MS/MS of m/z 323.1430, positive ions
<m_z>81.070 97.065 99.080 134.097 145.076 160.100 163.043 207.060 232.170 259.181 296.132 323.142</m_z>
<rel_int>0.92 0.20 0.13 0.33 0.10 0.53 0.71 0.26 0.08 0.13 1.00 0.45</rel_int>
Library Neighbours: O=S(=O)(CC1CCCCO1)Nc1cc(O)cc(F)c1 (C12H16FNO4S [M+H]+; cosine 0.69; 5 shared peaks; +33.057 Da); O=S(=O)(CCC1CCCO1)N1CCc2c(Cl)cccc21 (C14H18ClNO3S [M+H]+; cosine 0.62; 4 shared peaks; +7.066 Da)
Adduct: [M+H]+
Candidate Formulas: C24H18O (-0.1 ppm), C16H22N2O3S (+1.9 ppm), C9H19FN8O2S (+6.7 ppm); 44 CHNOPSFCl formulas within 10 ppm
Formula: C16H22N2O3S
Precursor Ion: C16H23N2O3S+
Rdbe: 7
Smiles: CC(C)(C#N)c1ccc(NS(=O)(=O)CC2CCCCO2)cc1
Instrument: Bruker timsTOF Pro 2
Collision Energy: 20 eV
Ccs: 180.2
